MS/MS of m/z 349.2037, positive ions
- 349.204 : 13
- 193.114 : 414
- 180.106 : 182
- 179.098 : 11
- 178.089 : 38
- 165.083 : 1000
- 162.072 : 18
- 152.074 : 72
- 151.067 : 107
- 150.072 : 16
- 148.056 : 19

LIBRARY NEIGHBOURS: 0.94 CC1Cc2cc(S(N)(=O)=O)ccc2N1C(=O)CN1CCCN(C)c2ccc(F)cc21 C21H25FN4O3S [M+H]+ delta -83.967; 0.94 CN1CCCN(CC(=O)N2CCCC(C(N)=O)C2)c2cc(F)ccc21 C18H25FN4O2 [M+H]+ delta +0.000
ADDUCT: [M+H]+
FORMULA: C18H25FN4O2
FRAGMENTS: 193.114 C11H14FN2+, 180.106 C10H13FN2+, 178.089 C10H11FN2+, 165.083 C9H10FN2+, 152.074 C8H9FN2+, 151.067 C8H8FN2+
GROUPS: amide; aniline nitrogen; benzene ring; piperazine; aryl fluoride
SMILES: CC(=O)N1CCN(C(=O)CN2CCCN(C)c3ccc(F)cc32)CC1
NAME: 1-(4-acetylpiperazin-1-yl)-2-(8-fluoro-5-methyl-2,3,4,5-tetrahydro-1H-1,5-benzodiazepin-1-yl)ethan-1-one
INSTRUMENT: Bruker timsTOF Pro 2
COLLISION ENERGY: 40 eV
CCS: 182.8
